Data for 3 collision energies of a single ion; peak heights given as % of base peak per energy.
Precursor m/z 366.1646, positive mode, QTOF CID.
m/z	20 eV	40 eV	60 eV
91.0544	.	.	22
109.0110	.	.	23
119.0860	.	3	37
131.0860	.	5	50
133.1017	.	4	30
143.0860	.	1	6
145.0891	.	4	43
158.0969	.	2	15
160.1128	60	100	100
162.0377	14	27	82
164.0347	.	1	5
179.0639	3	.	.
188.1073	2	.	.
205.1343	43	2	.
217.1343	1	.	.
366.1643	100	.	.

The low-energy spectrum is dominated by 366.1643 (C21H24N3OS+), the high-energy spectrum by 160.1128 (C11H14N+).
Adduct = [M+H]+
Formula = C21H23N3OS
Smiles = Cc1ccc2c(c1)CCN(CC(=O)NCCc1nc3ccccc3s1)C2
Name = N-[2-(1,3-benzothiazol-2-yl)ethyl]-2-(6-methyl-1,2,3,4-tetrahydroisoquinolin-2-yl)acetamide
